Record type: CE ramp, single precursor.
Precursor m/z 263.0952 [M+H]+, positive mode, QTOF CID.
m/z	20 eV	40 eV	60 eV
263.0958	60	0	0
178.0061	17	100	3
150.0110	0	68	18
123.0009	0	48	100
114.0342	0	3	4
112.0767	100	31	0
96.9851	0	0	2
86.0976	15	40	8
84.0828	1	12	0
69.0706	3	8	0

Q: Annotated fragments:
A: 178.0061 C9H5ClNO+; 150.0110 C8H5ClN+; 112.0767 C6H10NO+; 86.0976 C5H12N+; 84.0828 C5H10N+
Q: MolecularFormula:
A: C14H15ClN2O
Q: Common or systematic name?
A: 5-chloro-2-(piperidine-1-carbonyl)-1H-indole
Q: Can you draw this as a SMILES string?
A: O=C(c1cc2cc(Cl)ccc2[nH]1)N1CCCCC1
